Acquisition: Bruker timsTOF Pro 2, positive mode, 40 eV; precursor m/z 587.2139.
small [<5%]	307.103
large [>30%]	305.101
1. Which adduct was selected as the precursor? [2M+Na]+
2. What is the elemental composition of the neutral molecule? C15H14N4O2
